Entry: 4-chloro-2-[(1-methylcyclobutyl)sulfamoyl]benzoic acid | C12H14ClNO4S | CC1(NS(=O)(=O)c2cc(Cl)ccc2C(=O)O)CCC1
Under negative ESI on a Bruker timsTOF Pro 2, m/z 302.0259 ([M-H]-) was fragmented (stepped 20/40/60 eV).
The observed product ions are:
302.027 23 C12H13ClNO4S-
258.037 999 C11H13ClNO2S-
230.005 199 C9H9ClNO2S-
125.016 112
CCS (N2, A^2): 241.7
